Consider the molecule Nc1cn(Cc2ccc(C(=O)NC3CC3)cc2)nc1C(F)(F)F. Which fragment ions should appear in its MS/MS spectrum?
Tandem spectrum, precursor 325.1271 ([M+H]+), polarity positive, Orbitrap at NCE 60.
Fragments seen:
66.046 / 66, 69.045 / 43, 89.038 / 342 <C7H5+>, 90.046 / 1000, 95.049 / 105, 105.033 / 224 <C7H5O+>, 106.065 / 48 <C7H8N+>, 118.041 / 766, 143.073 / 157, 170.071 / 137 <C10H8N3+>, 220.069 / 73 <C11H8F2N3+>, 240.075 / 42 <C11H9F3N3+>
